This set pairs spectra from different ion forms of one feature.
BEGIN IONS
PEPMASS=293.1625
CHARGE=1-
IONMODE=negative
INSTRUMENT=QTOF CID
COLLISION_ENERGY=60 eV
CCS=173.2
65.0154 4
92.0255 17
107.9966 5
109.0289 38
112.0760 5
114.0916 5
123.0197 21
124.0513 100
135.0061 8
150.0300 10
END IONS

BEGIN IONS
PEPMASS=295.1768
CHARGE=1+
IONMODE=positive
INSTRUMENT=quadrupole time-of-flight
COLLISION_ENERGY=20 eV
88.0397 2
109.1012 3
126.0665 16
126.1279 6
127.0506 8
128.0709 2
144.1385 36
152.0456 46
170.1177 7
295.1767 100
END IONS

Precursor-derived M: 294.1698 from 293.1625 as [M-H]-; 294.1695 from 295.1768 as [M+H]+.
{"formula": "C14H22N4O3", "fragments": "from the [M-H]- precursor, 150.0300 C6H4N3O2-; 124.0513 C5H6N3O-; 123.0197 C5H3N2O2-; 109.0289 C6H5O2-; 92.0255 C4H2N3-", "smiles": "COc1nccc(NC(=O)N2CCC(O)CC(C)(C)C2)n1"}
